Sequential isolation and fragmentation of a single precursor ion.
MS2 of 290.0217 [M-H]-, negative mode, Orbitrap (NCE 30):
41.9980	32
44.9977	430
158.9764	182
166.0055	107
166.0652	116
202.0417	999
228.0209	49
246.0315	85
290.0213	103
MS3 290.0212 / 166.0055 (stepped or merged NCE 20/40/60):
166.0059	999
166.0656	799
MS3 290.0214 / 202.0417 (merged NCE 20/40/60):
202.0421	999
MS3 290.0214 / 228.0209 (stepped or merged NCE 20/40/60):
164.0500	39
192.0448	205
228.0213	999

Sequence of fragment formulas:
C14H9ClNO4-, minus C2O4 gives C12H9ClN-
C14H9ClNO4-, minus CH2O3 gives C13H7ClNO-
Q: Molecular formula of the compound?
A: C14H10ClNO4
Q: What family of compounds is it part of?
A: Benzoic acids and derivatives
Q: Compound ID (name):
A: Lobenzarit
Q: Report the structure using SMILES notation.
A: c1(C(=O)O)ccccc1Nc1cc(Cl)ccc1C(=O)O
